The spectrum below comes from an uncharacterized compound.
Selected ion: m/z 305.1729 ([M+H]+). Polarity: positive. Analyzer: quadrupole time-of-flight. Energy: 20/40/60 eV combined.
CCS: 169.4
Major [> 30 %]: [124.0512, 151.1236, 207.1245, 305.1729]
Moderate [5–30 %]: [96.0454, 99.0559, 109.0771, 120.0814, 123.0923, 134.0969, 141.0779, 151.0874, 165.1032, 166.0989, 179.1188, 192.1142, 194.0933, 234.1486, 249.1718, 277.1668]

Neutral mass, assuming [M+H]+: 305.1729 - 1.0073 = 304.1656 Da.
Got 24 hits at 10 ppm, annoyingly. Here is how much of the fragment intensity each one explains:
C11H21FN6O3 -1.0 ppm, 60%
C12H25N4O3P -2.6 ppm, 65%
C14H20N6O2 +2.8 ppm, 95%
C9H21ClN10 +5.6 ppm, 62%
Given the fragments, C14H20N6O2 is the most plausible formula (+2.8 ppm; RDBE 8).
Key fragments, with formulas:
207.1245 C10H15N4O+, loss of C4H6N2O
165.1032 C9H13N2O+, loss of C5H8N4O
141.0779 C5H9N4O+, loss of C9H12N2O
124.0512 C5H6N3O+, loss of C9H15N3O
123.0923 C7H11N2+, loss of C7H10N4O2
Conclusion: 1,5-dimethyl-N-[(1S,2R)-2-[(1-methyl-1H-pyrazol-4-yl)oxy]cyclopentyl]-1H-1,2,3-triazole-4-carboxamide, C14H20N6O2, Cc1c(C(=O)NC2CCCC2Oc2cnn(C)c2)nnn1C.
